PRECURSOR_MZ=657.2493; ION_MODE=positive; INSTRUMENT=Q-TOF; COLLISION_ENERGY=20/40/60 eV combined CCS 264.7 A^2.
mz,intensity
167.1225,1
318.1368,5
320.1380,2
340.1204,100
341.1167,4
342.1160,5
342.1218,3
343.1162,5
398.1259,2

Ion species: [2M+Na]+
Molecular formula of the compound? C17H20ClN3O
